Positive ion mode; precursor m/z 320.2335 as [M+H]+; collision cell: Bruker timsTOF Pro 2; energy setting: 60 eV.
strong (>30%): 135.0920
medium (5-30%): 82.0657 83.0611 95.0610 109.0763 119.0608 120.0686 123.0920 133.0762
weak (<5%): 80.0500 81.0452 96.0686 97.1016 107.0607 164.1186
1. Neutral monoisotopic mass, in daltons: 319.2260
2. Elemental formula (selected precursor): C18H30N3O2+
3. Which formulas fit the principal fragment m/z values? 135.0920 C8H11N2+; 123.0920 C7H11N2+; 120.0686 C7H8N2+; 119.0608 C7H7N2+; 109.0763 C6H9N2+; 95.0610 C5H7N2+; 83.0611 C4H7N2+; 82.0657 C5H8N+
4. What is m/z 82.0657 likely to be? C5H8N+
5. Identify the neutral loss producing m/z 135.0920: C10H19NO2
6. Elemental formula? C18H29N3O2
7. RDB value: 6
8. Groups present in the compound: amide; methoxy; piperidine; imidazole
9. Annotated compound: 2-cyclohexyl-1-[4-methoxy-4-(1-methyl-1H-imidazol-2-yl)piperidin-1-yl]ethan-1-one
10. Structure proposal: COC1(c2nccn2C)CCN(C(=O)CC2CCCCC2)CC1
